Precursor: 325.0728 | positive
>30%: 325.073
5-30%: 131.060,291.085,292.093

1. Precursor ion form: [M+H]+
2. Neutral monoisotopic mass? 324.0657
3. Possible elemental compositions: C14H11F3N4S (-0.4 ppm), C11H10ClFN8O (+1.6 ppm), C7H15ClF2N4O6 (+2.2 ppm), C11H18ClFN4S2 (+3.0 ppm), C15H13FO7 (+3.1 ppm); 49 CHNOPSFCl formulas within 5 ppm
4. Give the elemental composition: C14H11F3N4S
5. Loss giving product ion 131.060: C6H5F3N2S
6. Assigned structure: n1c(C)cc(C(F)(F)F)nc1SCc1nc2ccccc2[nH]1
7. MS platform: Orbitrap ID-X
8. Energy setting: NCE 20
